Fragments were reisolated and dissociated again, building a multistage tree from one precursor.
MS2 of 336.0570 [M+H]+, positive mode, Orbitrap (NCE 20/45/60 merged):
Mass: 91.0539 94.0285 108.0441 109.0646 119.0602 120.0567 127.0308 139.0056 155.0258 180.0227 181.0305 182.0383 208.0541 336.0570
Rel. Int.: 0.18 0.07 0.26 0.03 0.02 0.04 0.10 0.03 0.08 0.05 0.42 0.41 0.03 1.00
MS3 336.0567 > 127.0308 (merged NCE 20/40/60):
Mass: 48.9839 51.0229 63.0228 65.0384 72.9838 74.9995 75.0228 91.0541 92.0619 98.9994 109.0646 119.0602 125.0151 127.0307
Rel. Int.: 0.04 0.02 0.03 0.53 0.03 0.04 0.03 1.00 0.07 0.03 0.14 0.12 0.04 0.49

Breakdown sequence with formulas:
C15H15ClN3O2S+ -(C8H7N3O2S)-> C7H8Cl+
Based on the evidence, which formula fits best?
C15H14ClN3O2S
2D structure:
Cn1c(SCCOc2ccc(Cl)cc2)nnc1-c1ccco1
Identity:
3-{[2-(4-chlorophenoxy)ethyl]sulfanyl}-5-(2-furyl)-4-methyl-4H-1,2,4-triazole
